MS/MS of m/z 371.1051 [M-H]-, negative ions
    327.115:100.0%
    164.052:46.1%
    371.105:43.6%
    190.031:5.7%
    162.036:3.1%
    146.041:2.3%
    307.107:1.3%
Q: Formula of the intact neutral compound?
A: C19H17FN2O5
Q: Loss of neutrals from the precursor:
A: CO2 (carbon dioxide) to 327.115
Q: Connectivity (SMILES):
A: COc1ccc(CNC(=O)C2CC(=O)Nc3cc(F)ccc32)cc1C(=O)O
Q: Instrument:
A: Bruker timsTOF Pro 2
Q: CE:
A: 20 eV
Q: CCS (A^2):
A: 188.2
